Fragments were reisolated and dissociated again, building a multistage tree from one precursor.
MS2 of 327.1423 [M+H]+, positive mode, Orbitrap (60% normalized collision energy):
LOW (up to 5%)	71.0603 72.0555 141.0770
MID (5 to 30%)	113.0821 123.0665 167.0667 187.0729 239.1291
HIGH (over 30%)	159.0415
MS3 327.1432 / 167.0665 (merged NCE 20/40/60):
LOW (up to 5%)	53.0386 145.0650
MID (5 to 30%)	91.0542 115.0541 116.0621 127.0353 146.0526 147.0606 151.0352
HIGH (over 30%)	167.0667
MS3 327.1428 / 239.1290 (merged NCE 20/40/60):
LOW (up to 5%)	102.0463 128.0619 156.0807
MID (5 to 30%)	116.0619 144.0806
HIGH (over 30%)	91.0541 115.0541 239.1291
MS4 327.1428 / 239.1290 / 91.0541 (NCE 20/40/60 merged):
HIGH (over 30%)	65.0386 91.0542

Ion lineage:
C15H18F3N4O+, minus C5H9FN4O gives C10H9F2+
C15H18F3N4O+, minus CH3F3O gives C14H15N4+
Q: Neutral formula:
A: C15H17F3N4O
Q: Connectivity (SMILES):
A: c1(C(F)(F)F)cccc(C(C)(C)C(=O)Nc2nc(C)n(C)n2)c1
